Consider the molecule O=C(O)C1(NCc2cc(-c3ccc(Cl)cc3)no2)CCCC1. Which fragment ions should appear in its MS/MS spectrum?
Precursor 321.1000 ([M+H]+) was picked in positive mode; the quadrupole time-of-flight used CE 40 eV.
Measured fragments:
(96.0815, 100); (111.0000, 19); (114.0917, 21); (128.0498, 11); (138.9949, 20); (152.0268, 20); (164.0270, 50); (192.0220, 66); (218.0734, 15); (275.0951, 20)
